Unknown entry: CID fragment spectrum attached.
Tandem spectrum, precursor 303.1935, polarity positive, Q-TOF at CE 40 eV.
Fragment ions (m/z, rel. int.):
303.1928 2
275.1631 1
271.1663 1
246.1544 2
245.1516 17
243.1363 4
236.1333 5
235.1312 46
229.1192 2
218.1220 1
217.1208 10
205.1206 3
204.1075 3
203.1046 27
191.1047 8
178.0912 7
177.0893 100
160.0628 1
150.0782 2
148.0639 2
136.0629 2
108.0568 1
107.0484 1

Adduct [M+H]+ -> M = 303.1935 - 1.0073 = 302.1862 Da
Accurate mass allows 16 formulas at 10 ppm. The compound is C15H22N6O (+2.4 ppm, 8 rings plus double bonds).
Interpretation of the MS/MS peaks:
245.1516 C12H17N6+, loss of C3H6O
243.1363 C12H15N6+, loss of C3H8O
235.1312 C10H15N6O+, loss of isoprene (C5H8)
217.1208 C10H13N6+, loss of C5H10O
203.1046 C9H11N6+, loss of C6H12O
191.1047 C8H11N6+, loss of C7H12O
177.0893 C7H9N6+, loss of C8H14O
Fragment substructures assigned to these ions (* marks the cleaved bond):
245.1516 *n1c(-c2ccnn2C)nnc1N1CCC=C(C)C1
243.1363 *n1c(-c2ccnn2C)nnc1N1CCC=C(C)C1
Top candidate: 1-[4-(2-methoxyethyl)-5-(1-methyl-1H-pyrazol-5-yl)-4H-1,2,4-triazol-3-yl]-5-methyl-1,2,3,6-tetrahydropyridine, C15H22N6O, SMILES COCCn1c(-c2ccnn2C)nnc1N1CCC=C(C)C1
